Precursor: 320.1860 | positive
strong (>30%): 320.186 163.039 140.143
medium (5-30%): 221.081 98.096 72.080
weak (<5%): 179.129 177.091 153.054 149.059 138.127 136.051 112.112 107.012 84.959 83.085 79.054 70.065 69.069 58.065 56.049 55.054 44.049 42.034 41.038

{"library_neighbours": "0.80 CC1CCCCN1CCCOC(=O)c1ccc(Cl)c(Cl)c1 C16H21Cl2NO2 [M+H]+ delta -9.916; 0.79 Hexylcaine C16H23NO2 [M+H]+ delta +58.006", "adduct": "[M+H]+", "candidate_formulas": "C18H25NO4 (+1.1 ppm), C8H23F2N7O4 (+2.4 ppm), C19H21N5 (-3.0 ppm), C13H26ClN5O2 (+3.8 ppm); 9 CHNOPSFCl formulas within 5 ppm", "formula": "C18H25NO4", "smiles": "CC1CCN(CC(C)OC(=O)c2ccc3c(c2)OCCO3)CC1", "instrument": "Orbitrap ID-X", "collision_energy": "stepped or merged NCE 20/30/60"}
